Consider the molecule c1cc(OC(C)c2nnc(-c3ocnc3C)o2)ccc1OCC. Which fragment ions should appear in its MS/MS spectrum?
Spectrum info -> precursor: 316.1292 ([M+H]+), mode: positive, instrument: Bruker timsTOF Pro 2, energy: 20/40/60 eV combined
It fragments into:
82.029: 28% C4H4NO+
91.055: 3% C7H7+
109.065: 2% C7H9O+
110.024: 64%
110.037: 13% C4H4N3O+
122.062: 4%
123.043: 3% C7H7O2+
137.060: 4% C8H9O2+
138.068: 8% C6H8N3O+
150.065: 5% C7H8N3O+
165.092: 6% C10H13O2+
178.062: 100% C8H8N3O2+
316.130: 7% C16H18N3O4+
